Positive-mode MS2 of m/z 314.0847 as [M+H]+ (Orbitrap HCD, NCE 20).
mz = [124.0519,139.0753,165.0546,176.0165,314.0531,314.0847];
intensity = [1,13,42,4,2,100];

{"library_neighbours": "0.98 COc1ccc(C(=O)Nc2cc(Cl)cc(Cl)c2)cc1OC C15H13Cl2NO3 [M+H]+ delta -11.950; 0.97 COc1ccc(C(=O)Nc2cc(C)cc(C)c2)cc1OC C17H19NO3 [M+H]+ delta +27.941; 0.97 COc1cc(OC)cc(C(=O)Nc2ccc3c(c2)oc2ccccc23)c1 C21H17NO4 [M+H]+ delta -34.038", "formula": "C17H15NO3S", "fragments": "176.0165 C9H6NOS+; 165.0546 C9H9O3+; 139.0753 C8H11O2+", "smiles": "c1(OC)cc(OC)cc(C(=O)Nc2ccc3sccc3c2)c1"}
